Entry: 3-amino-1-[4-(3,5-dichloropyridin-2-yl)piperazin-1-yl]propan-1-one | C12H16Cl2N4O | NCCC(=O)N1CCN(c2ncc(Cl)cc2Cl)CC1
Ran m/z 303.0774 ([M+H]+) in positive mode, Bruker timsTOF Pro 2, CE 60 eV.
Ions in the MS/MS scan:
(188.9990, 1000)[C7H7Cl2N2+] (186.9831, 197)[C7H5Cl2N2+] (162.9829, 260)[C5H5Cl2N2+] (161.9880, 157) (154.0298, 115) (153.0223, 328) (145.9567, 544)[C5H2Cl2N+] (128.0147, 60) (118.0532, 69)[C7H6N2+] (117.0458, 63) (111.9955, 95)[C5H3ClN+] (109.9797, 109)[C5HClN+].
Collision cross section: 173.9
